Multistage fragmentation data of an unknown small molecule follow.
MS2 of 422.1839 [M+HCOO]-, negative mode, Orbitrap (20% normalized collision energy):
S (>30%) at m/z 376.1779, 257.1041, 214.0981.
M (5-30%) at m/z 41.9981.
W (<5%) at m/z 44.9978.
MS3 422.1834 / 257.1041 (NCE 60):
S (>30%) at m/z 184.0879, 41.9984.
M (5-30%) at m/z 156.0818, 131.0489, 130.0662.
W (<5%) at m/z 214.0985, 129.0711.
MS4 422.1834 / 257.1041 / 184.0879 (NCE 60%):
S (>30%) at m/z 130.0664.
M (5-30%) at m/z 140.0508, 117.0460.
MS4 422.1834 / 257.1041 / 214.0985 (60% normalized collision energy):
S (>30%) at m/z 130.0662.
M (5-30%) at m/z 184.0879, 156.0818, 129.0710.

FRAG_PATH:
C22H24N5O4-, minus C9H11NO2 gives C13H13N4O2-, minus C2H3NO2 gives C11H10N3-
C22H24N5O4-, minus C9H11NO2 gives C13H13N4O2-, minus CHNO gives C12H12N3O-
Question: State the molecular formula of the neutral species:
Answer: C21H23N5O2
Question: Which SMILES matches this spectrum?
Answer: c1nccc(CCNC(=O)Nc2cccc(-c3n[nH]c4c3COCC4)c2)c1C
